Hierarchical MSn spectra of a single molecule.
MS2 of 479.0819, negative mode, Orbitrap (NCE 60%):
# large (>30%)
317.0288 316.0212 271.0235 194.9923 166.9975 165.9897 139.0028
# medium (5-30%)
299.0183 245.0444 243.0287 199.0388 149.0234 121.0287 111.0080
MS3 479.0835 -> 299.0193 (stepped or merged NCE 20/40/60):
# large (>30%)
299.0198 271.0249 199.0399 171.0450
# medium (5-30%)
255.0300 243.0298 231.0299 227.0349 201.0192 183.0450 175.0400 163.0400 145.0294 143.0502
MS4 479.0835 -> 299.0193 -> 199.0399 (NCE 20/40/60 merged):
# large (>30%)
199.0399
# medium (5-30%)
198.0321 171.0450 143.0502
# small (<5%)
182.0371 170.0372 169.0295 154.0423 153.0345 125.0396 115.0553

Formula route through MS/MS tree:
C21H19O13- -(C6H12O6)-> C15H7O7-
Which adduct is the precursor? [M-H]-. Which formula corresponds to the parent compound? C21H20O13. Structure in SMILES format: O=c1c(O)c(-c2ccc(O)c(O)c2)oc2c(OC3OC(CO)C(O)C(O)C3O)c(O)cc(O)c12. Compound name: Gossypin.
